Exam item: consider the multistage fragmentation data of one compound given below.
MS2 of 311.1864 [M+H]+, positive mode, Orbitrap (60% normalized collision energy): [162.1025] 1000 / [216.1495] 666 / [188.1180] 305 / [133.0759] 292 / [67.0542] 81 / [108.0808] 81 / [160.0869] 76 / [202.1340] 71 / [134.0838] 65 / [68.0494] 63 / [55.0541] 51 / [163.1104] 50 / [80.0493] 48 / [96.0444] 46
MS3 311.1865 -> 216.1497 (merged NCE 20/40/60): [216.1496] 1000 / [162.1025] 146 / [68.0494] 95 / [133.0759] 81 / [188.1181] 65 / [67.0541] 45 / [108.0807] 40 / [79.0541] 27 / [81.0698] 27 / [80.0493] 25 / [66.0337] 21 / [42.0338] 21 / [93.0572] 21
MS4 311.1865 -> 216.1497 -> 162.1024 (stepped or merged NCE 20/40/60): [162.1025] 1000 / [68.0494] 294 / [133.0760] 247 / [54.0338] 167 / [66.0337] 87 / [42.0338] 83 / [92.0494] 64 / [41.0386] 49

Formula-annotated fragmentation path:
C18H23N4O+ -(C5H5NO)-> C13H18N3+ -(C4H6)-> C9H12N3+
Formula: C18H22N4O
Smiles: Cc1cc(N2CCC(COc3ccccn3)C2)nc(C2CC2)n1
